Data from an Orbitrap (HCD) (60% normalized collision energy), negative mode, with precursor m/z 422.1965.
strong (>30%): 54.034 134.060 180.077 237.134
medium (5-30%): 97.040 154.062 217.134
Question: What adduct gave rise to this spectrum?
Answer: [M+Cl]-
Question: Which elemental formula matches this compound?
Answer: C20H29N5O3
Question: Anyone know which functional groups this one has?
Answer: methoxy, tertiary amine, aniline nitrogen, benzene ring, piperazine, pyrimidine
Question: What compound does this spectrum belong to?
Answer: urapidil
Question: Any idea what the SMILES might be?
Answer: COc1ccccc1N1CCN(CCCNc2cc(=O)n(C)c(=O)n2C)CC1
